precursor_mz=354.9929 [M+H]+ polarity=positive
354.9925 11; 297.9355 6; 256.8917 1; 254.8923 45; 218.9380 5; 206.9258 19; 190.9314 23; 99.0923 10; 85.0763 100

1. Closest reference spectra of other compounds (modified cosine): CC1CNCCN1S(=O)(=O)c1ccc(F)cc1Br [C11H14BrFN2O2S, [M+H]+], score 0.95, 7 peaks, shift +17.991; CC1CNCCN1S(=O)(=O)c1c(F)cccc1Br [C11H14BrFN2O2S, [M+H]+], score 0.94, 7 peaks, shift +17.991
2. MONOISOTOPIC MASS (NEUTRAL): 353.9849
3. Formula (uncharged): C11H13BrF2N2O2S
4. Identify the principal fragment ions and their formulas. 297.9355 C8H7BrF2NO2S+; 254.8923 C6H2BrF2O2S+; 190.9314 C6H2BrF2+; 99.0923 C5H11N2+; 85.0763 C4H9N2+
5. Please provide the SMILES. CC1CNCCN1S(=O)(=O)c1cc(Br)c(F)cc1F
6. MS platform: Bruker timsTOF Pro 2
7. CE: 40 eV
8. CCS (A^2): 168.6
